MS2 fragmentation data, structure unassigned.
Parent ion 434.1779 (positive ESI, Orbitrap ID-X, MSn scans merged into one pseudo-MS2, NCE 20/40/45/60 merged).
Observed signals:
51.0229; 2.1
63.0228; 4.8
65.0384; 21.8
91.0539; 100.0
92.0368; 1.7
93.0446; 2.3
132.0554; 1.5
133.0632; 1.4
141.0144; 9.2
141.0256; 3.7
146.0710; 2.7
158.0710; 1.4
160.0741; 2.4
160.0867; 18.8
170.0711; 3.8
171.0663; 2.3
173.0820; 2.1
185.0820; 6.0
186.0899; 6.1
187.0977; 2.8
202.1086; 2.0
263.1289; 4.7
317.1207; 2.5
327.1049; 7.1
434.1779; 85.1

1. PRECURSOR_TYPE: [M+H]+
2. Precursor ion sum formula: C24H22F2N5O+
3. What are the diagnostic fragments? 91.0539 = benzyl/tropylium
4. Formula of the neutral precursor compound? C24H21F2N5O
5. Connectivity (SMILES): O=C(c1cc(F)ccc1F)N1CCC2(C1)Nc1cccnc1N=C2NCc1ccccc1
